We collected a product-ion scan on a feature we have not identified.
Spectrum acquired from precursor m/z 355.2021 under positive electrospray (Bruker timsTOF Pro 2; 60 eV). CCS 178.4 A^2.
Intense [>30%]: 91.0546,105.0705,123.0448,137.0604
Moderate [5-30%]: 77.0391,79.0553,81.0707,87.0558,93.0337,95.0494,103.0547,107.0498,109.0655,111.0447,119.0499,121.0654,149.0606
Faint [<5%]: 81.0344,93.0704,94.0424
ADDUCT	[M+H]+
FORMULA	C21H26N2O3
SMILES	c12ccc(O)cc1OCCN(C(=O)NCC(C)(C)c1ccccc1C)C2
